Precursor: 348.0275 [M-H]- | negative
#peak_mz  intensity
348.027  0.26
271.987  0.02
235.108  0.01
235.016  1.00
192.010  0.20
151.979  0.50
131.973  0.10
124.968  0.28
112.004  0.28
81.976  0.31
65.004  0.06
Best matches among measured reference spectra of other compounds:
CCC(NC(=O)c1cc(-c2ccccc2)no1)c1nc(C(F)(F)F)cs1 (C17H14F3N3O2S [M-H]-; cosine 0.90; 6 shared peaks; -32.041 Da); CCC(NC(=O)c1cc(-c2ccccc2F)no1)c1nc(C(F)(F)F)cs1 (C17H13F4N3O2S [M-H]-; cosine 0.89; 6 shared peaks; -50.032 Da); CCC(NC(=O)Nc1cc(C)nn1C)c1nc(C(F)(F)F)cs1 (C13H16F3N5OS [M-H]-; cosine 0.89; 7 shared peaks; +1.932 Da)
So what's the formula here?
C12H10F3N3O4S
What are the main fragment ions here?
235.016 C8H6F3N2OS-, 151.979 C4HF3NS-, 131.973 C4F2NS-, 112.004 C4H2NO3-, 81.976 C3NS-
Lost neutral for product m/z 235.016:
C4H3NO3
Suggested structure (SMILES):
CCC(NC(=O)c1ccc([N+](=O)[O-])o1)c1nc(C(F)(F)F)cs1
Instrument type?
Bruker timsTOF Pro 2
Which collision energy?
stepped 20/40/60 eV
Collision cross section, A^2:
173.4
